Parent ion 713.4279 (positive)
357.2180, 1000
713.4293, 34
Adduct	[2M+H]+
Formula	C21H28N2O3
Fragments	357.2180 C21H29N2O3+
Rdbe	9
Instrument	Bruker timsTOF Pro 2
Collision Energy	20 eV
Ccs	266.6
